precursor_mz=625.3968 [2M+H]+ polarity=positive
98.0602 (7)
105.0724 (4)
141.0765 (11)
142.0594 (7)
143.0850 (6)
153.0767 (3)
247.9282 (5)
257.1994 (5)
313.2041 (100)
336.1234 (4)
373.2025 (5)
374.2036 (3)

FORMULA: C18H24N4O
FRAGMENTS: 313.2041 C18H25N4O+; 143.0850 C11H11+; 141.0765 C5H9N4O+
RDBE: 9
SMILES: Cc1c(C(=O)N2CCC(C)(C)C(c3ccccc3)C2)nnn1C
NAME: 1-(1,5-dimethyl-1H-1,2,3-triazole-4-carbonyl)-4,4-dimethyl-3-phenylpiperidine
INSTRUMENT: Bruker timsTOF Pro 2
COLLISION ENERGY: stepped 20/40/60 eV
CCS: 241.6
